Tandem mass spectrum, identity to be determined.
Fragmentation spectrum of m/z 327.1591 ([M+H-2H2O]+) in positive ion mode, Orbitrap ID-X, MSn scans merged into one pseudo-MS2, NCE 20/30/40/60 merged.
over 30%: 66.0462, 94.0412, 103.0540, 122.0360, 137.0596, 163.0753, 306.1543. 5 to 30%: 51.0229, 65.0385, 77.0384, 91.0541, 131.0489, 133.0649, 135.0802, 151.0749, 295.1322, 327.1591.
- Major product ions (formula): 163.0753 C10H11O2+; 137.0596 C8H9O2+; 133.0649 C9H9O+; 131.0489 C9H7O+; 122.0360 C7H6O2+; 103.0540 C8H7+; 94.0412 C6H6O+; 66.0462 C5H6+
- Which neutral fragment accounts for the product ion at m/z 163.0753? C10H12O2
- Best-fit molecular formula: C20H26O6
- What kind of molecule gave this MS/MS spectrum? Dibenzylbutane lignans
- Biosynthesis-based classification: Shikimates and Phenylpropanoids / Lignans
- Predicted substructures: phenol, alcohol, methoxy, benzene ring
- 2D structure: COc1cc(CC(CO)C(CO)Cc2ccc(O)c(OC)c2)ccc1O
- Library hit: Secoisolariciresinol
- Organism(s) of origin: Vitis vinifera, Taxus wallichiana, Solanum lycopersicum and others
